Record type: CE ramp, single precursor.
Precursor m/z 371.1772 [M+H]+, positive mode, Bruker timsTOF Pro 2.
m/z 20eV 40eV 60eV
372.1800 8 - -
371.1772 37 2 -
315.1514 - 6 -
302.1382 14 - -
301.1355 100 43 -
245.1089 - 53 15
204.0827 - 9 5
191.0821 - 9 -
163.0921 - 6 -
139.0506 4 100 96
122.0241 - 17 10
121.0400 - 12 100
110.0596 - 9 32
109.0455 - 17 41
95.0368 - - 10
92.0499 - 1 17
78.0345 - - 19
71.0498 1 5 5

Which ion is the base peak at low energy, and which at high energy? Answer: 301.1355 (C17H18FN2O2+) and 121.0400 (C6H5N2O+), respectively.
Which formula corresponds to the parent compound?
C21H23FN2O3
Molecular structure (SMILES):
O=C(NC1(Cc2cccc(F)c2)CCC1)c1ccnc(OC2CCOC2)c1
